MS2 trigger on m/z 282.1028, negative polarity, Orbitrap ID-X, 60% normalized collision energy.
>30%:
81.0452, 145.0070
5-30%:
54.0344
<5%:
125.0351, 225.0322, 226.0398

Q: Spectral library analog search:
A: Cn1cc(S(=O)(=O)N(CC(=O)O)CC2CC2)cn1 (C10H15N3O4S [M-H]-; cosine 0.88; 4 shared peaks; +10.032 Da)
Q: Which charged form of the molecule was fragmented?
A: [M-H]-
Q: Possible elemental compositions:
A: C10H19ClFN3O3 (+0.6 ppm), C11H17N5O2S (-0.8 ppm), C11H14F5N3 (-2.5 ppm), C13H18ClN3O2 (+4.7 ppm); 12 CHNOPSFCl formulas within 5 ppm
Q: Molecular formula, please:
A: C11H17N5O2S
Q: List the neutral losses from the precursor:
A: C4H8 (butene) to 226.0398
Q: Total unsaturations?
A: 6
Q: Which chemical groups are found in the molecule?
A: sulfonamide, pyrazole
Q: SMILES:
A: Cn1nccc1S(=O)(=O)Nc1cnn(C(C)(C)C)c1
